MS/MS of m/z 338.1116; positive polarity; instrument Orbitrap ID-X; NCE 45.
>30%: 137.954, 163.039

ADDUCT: [M+Na]+
NEUTRAL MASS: 315.1219
FORMULA: C16H17N3O4
PRECURSOR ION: C16H17N3NaO4+
FRAGMENTS: 163.039 C9H7O3+
SMILES: O=C(OC)c1ccccc1C(=O)N1CCCC1c1nc(C)no1
